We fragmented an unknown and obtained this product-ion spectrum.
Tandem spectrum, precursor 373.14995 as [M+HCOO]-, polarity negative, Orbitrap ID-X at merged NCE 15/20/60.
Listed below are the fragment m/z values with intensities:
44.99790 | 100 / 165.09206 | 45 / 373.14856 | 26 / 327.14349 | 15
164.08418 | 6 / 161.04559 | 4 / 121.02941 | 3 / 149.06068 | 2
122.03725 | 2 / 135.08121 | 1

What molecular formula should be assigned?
C16H24O7
Please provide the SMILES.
CC(C)c1ccc(CO)cc1OC1OC(CO)C(O)C(O)C1O
